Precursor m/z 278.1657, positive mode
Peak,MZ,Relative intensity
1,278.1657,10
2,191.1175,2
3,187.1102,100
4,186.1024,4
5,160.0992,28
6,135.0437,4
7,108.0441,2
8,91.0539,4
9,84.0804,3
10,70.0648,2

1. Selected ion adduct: [M+H]+
2. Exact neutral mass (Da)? 277.1579
3. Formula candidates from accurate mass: C18H19N3 (+1.9 ppm), C15H20FN3O (-2.2 ppm), C10H23N5O2S (+4.2 ppm), C17H24ClN (-4.7 ppm); 6 CHNOPSFCl formulas within 5 ppm
4. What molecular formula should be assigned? C18H19N3
5. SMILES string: Cc1nc(-c2cccc(NCc3ccccc3)c2)[nH]c1C
6. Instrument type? Orbitrap ID-X
7. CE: 45% (normalized)
